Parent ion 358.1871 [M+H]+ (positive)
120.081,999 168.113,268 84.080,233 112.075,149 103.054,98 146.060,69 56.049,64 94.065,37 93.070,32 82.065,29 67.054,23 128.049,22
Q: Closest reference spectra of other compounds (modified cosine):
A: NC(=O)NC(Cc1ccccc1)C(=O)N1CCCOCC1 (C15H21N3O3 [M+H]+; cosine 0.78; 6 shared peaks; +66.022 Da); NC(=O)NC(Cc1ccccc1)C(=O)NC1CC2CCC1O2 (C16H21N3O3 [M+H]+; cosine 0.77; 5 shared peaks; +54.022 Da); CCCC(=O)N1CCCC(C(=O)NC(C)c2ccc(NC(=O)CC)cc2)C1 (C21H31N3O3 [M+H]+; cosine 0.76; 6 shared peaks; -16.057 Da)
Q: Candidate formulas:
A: C18H31NO2S2 (+0.6 ppm), C18H23N5O3 (-0.7 ppm), C12H24N9O2P (+2.1 ppm), C13H23F4N5O2 (+2.9 ppm); 22 CHNOPSFCl formulas within 5 ppm
Q: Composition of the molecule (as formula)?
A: C18H23N5O3
Q: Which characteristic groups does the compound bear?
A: amide, urea, benzene ring, piperidine
Q: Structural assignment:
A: Cc1noc(C2CCN(C(=O)C(Cc3ccccc3)NC(N)=O)CC2)n1
Q: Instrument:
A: Orbitrap ID-X
Q: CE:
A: NCE 60%
